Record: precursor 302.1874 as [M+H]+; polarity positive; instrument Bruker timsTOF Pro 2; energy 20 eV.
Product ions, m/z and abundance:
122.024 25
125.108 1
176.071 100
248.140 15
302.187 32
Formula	C17H23N3O2
Groups	amide, tertiary amine, pyridine, piperazine
Smiles	O=C(c1ccc(OCC2CC2)nc1)N1CCN(C2CC2)CC1
